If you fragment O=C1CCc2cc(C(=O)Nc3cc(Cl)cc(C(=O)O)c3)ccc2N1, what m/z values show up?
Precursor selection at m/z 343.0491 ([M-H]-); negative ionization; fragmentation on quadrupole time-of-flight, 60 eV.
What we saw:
(89.028,1.00) = C6H3N-, (116.051,0.05) = C8H6N-, (142.066,0.04), (144.048,0.09), (145.052,0.07), (146.063,0.04), (170.063,0.05), (193.040,0.04), (205.076,0.03), (233.071,0.08) = C15H9N2O-, (235.087,0.03) = C15H11N2O-
Ion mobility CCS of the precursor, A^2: 183.9
